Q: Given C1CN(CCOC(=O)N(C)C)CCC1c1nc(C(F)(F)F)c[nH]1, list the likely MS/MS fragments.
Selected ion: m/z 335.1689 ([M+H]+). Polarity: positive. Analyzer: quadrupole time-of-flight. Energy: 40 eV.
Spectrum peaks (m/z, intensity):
72.0448  0.11 C3H6NO+
82.0654  0.04 C5H8N+
108.0818  0.04
110.0973  1.00 C7H12N+
116.0714  0.43 C5H10NO2+
169.0581  0.08
175.0478  0.05 C7H6F3N2+
183.0737  0.19
189.0641  0.47 C8H8F3N2+
203.0798  0.53 C9H10F3N2+
226.1154  0.06 C11H14F2N3+
246.1219  0.83 C11H15F3N3+
CCS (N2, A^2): 172.2
